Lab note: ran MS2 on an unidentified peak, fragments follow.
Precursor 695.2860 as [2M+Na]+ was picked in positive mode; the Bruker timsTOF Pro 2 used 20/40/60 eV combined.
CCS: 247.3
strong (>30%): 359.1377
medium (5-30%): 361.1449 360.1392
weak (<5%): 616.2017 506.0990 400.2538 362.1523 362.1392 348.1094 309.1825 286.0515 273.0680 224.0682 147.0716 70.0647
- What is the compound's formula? C20H20N2O3
- Can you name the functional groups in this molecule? amide; methoxy; benzene ring; pyridine
- Putative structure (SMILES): COc1cccc(CN(C)C(=O)c2cccc3ncccc23)c1OC
